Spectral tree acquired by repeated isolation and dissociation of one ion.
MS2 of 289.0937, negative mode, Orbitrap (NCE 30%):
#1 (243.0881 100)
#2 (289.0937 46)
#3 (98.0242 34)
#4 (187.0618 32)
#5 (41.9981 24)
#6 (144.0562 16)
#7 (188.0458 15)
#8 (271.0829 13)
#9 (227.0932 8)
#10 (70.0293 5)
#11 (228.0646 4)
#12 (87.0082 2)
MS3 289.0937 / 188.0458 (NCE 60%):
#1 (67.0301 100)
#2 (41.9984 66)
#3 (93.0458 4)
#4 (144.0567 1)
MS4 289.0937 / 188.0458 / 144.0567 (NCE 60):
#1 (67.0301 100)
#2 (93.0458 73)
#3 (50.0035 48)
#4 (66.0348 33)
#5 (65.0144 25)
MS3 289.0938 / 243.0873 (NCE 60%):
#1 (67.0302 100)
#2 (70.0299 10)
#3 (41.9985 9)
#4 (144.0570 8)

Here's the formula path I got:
C13H13N4O4-, minus CH2O2 gives C12H11N4O2-
Adduct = [M-H]-
Formula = C13H14N4O4
Smiles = CC(O)(CNC(=O)c1ccc(-n2ccnc2)nc1)C(=O)O
